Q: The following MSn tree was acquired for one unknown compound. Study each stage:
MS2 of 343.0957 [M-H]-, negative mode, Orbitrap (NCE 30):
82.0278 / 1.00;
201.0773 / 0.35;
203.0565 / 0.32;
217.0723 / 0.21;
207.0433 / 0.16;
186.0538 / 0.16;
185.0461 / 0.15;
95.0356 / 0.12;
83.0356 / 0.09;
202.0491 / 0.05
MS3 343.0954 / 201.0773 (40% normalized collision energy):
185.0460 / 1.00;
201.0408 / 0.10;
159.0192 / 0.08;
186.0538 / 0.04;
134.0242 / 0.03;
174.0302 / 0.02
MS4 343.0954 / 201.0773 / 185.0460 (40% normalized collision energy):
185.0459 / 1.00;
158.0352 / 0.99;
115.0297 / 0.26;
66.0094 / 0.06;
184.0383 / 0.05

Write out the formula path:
C17H16ClN4O2-, minus C7H7ClO gives C10H9N4O-, minus CH4 gives C9H5N4O-
Empirical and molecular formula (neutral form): C17H17ClN4O2. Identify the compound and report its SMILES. COc1cccc(CNc2ncn[nH]2)c1OCc1ccc(Cl)cc1.
